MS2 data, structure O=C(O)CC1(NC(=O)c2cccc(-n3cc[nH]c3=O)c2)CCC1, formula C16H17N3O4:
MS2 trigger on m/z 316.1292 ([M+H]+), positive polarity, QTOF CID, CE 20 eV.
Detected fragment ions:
abundant: [187.0517 [C10H7N2O2+]]
less abundant: [186.0673 [C10H8N3O+]; 204.0780 [C10H10N3O2+]; 205.0666; 256.1089 [C14H14N3O2+]; 298.1195 [C16H16N3O3+]]
low abundance: [159.0564 [C9H7N2O+]; 316.1296 [C16H18N3O4+]]
CCS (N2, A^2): 172.9
